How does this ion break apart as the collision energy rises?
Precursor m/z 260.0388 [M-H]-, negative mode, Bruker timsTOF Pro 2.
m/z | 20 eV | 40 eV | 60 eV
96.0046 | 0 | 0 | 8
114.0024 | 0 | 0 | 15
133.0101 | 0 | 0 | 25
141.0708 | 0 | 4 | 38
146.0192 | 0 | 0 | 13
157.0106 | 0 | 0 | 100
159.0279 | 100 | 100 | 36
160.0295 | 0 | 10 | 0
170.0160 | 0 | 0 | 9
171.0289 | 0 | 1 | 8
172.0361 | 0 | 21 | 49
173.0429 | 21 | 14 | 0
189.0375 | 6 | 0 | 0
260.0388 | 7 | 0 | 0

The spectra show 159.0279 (C10H7S-) as the strongest signal at low energy, with 157.0106 (C10H5S-) taking its place at high energy.
- For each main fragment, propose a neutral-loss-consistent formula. 159.0279 C10H7S-; 157.0106 C10H5S-
- Identify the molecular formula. C13H11NO3S
- Top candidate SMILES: O=C(O)CNC(=O)c1ccc(-c2ccccc2)s1
